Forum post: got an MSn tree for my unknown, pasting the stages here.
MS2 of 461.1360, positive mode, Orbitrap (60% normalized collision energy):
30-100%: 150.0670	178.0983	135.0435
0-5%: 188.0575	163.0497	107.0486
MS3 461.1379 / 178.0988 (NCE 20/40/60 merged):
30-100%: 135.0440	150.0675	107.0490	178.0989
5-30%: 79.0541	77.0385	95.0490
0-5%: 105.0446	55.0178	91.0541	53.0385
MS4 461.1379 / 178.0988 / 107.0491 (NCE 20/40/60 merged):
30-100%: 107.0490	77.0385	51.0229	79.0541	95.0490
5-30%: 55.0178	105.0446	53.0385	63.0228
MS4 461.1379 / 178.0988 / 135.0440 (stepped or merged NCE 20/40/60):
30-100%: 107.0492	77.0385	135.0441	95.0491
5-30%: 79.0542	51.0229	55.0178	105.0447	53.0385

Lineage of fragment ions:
C22H25N2O7S+, minus C11H11N2O5S gives C11H14O2+, minus C4H7O gives C7H7O+
C22H25N2O7S+, minus C11H11N2O5S gives C11H14O2+, minus C3H7 gives C8H7O2+
Adduct: [M+H]+
Formula: C22H24N2O7S
Name: Apremilast
Smiles: CCOc1cc(C(CS(C)(=O)=O)N2C(=O)c3cccc(NC(C)=O)c3C2=O)ccc1OC
